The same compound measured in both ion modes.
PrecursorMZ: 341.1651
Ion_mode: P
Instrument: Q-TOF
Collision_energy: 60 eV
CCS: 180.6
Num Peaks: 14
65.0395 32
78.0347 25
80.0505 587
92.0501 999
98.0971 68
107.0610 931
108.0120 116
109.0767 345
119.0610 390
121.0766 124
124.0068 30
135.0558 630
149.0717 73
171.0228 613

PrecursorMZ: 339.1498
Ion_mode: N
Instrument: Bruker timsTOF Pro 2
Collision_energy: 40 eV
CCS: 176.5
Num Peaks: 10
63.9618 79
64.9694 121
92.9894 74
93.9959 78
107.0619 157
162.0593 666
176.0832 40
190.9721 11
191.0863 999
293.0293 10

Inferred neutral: 340.1578 from 341.1651 as [M+H]+; 340.1571 from 339.1498 as [M-H]-
- Top-ranked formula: C15H24N4O3S
- Give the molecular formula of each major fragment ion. from the [M-H]- precursor, 162.0593 C6H12NO2S-, 107.0619 C6H7N2-, 93.9959 CH4NO2S-, 64.9694 HO2S-, 63.9618 O2S-
- Output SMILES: C(C(=O)Nc1cccc(C)n1)N(C)S(=O)(=O)N1CCCC(C)C1
